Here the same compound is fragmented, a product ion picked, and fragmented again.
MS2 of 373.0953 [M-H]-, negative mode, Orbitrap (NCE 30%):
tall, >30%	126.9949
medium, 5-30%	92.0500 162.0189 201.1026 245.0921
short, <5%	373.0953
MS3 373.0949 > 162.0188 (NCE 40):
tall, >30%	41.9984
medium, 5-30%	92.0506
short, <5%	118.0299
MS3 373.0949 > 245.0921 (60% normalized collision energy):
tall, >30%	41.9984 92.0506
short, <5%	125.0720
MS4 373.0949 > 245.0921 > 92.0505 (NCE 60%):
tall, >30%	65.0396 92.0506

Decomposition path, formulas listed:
C19H18ClN2O4- -(C11H14ClNO)-> C8H4NO3-
C19H18ClN2O4- -(C6H5ClO)-> C13H13N2O3- -(C7H7NO3)-> C6H6N-
Question: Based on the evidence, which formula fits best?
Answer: C19H19ClN2O4
Question: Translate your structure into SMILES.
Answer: O=C(O)c1cccc(NC(=O)N2CCC(Oc3ccccc3Cl)CC2)c1
